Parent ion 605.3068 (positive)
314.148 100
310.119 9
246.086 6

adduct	[2M+Na]+
neutral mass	291.1583
formula	C15H21N3O3
fragments	314.148 C15H21N3NaO3+; 246.086 C12H12N3O3+
smiles	C1CC2(CCC2)N1C(=O)C(=O)N1CCN(C2CC2)C(=O)C1
instrument	Bruker timsTOF Pro 2
collision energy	stepped 20/40/60 eV
ccs	239.9
